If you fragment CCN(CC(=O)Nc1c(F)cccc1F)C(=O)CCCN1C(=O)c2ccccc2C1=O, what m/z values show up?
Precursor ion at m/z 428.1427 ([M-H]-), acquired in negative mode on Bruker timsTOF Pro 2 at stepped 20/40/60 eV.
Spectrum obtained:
428.142	999	C22H20F2N3O4-
146.025	476	C8H4NO2-
193.076	421	C13H9N2-
408.139	339	C22H19FN3O4-
213.083	280	C13H10FN2-
213.089	85
128.031	58	C6H4F2N-
156.103	55	C8H14NO2-
240.092	35	C14H11FN3-
379.099	34	C20H14FN3O4-
